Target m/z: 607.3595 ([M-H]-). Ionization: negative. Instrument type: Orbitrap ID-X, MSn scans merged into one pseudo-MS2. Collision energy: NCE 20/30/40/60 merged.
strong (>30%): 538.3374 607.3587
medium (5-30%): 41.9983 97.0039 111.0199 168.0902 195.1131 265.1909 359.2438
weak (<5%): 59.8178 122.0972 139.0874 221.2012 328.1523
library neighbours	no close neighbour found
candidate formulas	C23H49ClF4N10O2 (+0.5 ppm), C30H57ClF4O3S (+2.4 ppm), C33H48N6O5 (-3.0 ppm), C30H57FN2O5S2 (-4.1 ppm), C26H54F2N2O11 (-4.6 ppm); 147 CHNOPSFCl formulas within 5 ppm
formula	C33H48N6O5
fragments	538.3374 C30H44N5O4-; 359.2438 C20H31N4O2-; 265.1909 C15H25N2O2-; 195.1131 C10H15N2O2-; 111.0199 C4H3N2O2-
diagnostic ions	41.9983 = cyanate
smiles	CCC(C)C(NC(=O)C(CC1CCCCC1)NC(=O)c1ccno1)C(=O)NCc1cccc(C(=O)N2CCC(CN)CC2)c1
